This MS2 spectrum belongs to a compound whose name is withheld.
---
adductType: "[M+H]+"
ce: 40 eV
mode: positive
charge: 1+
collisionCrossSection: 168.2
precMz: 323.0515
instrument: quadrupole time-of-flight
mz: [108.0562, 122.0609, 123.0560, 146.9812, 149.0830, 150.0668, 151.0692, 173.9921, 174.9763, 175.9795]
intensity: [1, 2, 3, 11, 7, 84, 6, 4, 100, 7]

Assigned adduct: [M+H]+. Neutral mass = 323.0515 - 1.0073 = 322.0442 Da.
Of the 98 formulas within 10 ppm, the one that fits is C14H9ClF2N4O (+2.9 ppm, RDBE 11).
So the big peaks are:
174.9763 C7H2ClF2O+, loss of C7H8N4
146.9812 C6H2ClF2+, loss of C8H8N4O
Bond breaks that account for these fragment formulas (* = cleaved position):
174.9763 *C(=O)c1cc(F)c(Cl)cc1F
146.9812 *c1cc(F)c(Cl)cc1F
What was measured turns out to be Cn1[nH]cc2c(=NC(=O)c3cc(F)c(Cl)cc3F)ccnc1-2, i.e. C14H9ClF2N4O.
